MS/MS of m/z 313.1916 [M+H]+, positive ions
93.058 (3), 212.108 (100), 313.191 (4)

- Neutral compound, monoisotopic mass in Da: 312.1838
- Which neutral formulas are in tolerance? C19H24N2O2 (+1.7 ppm), C17H29O3P (-3.5 ppm), C16H28ClF3 (+3.7 ppm), C12H29N2O5P (+9.3 ppm), C14H22F2N6 (-9.9 ppm); 26 CHNOPSFCl formulas within 10 ppm
- MolecularFormula: C19H24N2O2
- Major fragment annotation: 212.108 C14H14NO+, 93.058 C6H7N+
- Structure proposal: CC(NCC1(O)CCC1)c1cccc(OCc2ccccn2)c1
- Instrument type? Bruker timsTOF Pro 2
- Collision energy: 20 eV
- Collision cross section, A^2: 174.8
